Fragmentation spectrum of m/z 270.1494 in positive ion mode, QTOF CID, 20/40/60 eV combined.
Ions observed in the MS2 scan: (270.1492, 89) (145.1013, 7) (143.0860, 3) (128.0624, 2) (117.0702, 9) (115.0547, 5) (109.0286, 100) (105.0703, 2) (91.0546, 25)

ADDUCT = [M+H]+
FORMULA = C17H19NO2
SMILES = C(=O)(c1ccoc1C)N1CCC(Cc2ccccc2)C1
NAME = 3-benzyl-1-(2-methylfuran-3-carbonyl)pyrrolidine
